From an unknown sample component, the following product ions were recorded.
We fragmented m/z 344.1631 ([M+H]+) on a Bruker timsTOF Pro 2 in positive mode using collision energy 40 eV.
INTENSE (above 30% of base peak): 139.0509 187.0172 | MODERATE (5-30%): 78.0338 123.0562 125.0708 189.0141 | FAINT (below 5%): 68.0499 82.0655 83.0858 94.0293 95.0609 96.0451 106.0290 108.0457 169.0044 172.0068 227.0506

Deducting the [M+H]+ adduct from the precursor gives 344.1631 - 1.0073 = 343.1558 Da.
Mass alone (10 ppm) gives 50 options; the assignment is C15H25N3O4S, error -2.2 ppm, RDBE 5.
Fragment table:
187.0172 C6H7N2O3S+, loss of C9H19NO
125.0708 C6H9N2O+, loss of C9H17NO3S
123.0562 C6H7N2O+, loss of C9H19NO3S
82.0655 C5H8N+, loss of C10H18N2O4S
78.0338 C5H4N+, loss of C10H22N2O4S
Confirmed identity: 4-[cyclohexyl(2-hydroxypropyl)sulfamoyl]-1-methyl-1H-pyrrole-2-carboxamide, C15H25N3O4S, CC(O)CN(C1CCCCC1)S(=O)(=O)c1cc(C(N)=O)n(C)c1
